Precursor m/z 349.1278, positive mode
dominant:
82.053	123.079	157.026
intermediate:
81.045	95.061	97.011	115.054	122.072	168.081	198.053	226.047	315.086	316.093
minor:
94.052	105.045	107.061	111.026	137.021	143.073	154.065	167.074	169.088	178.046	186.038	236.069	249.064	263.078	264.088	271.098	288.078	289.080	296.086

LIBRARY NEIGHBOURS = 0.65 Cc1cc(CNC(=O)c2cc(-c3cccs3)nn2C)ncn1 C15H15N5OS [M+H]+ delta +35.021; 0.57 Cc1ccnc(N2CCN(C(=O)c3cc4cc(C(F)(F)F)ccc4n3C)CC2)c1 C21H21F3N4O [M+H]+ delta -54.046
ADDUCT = [M+H]+
FORMULA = C17H15F3N4O
FRAGMENTS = 316.093 C16H11F3N4+, 226.047 C11H7F3NO+, 95.061 C5H7N2+
SMILES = c1cc2c(cc1C(F)(F)F)cc(C(=O)NCc1ccnc(C)n1)n2C
NAME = 1-methyl-N-[(2-methylpyrimidin-4-yl)methyl]-5-(trifluoromethyl)-1H-indole-2-carboxamide
INSTRUMENT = Bruker timsTOF Pro 2
COLLISION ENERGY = 60 eV
CCS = 184.8
